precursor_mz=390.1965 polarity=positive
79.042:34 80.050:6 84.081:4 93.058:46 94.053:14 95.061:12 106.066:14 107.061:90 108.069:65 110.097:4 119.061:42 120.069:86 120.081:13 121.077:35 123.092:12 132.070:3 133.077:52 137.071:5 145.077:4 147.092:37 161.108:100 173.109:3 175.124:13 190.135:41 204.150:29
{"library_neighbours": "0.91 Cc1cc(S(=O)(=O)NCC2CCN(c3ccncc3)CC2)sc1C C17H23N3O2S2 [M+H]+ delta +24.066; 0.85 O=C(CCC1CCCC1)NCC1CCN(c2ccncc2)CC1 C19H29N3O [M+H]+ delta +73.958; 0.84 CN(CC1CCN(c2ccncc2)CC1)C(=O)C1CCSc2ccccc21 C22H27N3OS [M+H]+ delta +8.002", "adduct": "[M+H]+", "candidate_formulas": "C19H27N5O2S (+1.7 ppm), C11H32ClN9S2 (-4.7 ppm), C20H28N3O3P (+6.2 ppm); 76 CHNOPSFCl formulas within 10 ppm", "formula": "C19H27N5O2S", "fragments": "190.135 C11H16N3+, 161.108 C10H13N2+, 147.092 C9H11N2+, 133.077 C8H9N2+, 120.069 C7H8N2+, 119.061 C7H7N2+, 108.069 C6H8N2+, 107.061 C6H7N2+", "rdbe": "9", "smiles": "CN(C)c1ccc(S(=O)(=O)N(C)CC2CCN(c3ccncc3)CC2)cn1", "instrument": "Bruker timsTOF Pro 2", "collision_energy": "60 eV", "ccs": "197.3"}
